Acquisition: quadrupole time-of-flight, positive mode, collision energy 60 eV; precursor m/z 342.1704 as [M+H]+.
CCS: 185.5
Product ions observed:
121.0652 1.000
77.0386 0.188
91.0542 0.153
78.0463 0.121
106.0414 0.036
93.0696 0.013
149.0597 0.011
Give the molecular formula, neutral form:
C20H23NO4
Assigned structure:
O1CCOc2ccc(CC(=O)N(CC)Cc3ccc(OC)cc3)cc21
